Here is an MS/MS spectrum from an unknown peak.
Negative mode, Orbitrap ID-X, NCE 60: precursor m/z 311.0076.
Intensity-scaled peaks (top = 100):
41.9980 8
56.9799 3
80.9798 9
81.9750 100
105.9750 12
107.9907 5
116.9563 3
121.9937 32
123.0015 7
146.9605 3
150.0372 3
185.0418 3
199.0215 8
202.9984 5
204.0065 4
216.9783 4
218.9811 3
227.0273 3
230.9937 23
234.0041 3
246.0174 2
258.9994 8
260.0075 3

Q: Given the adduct [M-H]-, what is the neutral mass? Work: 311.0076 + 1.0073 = 312.0149 Da.
50 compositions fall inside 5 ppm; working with C13H13ClN2OS2 (-2.9 ppm; RDBE 8).
Sub-formulas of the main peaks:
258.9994 C12H7N2OS2-, loss of CH5Cl
121.9937 C5H2N2S-, loss of C8H10ClOS
105.9750 C5NS-, loss of C8H12ClNOS
80.9798 C4HS-, loss of C9H11ClN2OS
41.9980 CNO-, loss of C12H12ClNS2; cyanate
The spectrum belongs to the C13H13ClN2OS2 compound s1cc(C(=O)NN=Cc2ccc(Cl)s2)c(CC)c1C.
